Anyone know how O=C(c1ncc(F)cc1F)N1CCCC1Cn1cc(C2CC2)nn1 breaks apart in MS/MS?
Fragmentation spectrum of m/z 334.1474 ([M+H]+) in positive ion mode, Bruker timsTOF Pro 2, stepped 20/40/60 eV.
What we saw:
(225.084,100) / (114.016,59) / (142.010,37) / (132.026,2)
CCS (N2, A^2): 172.6
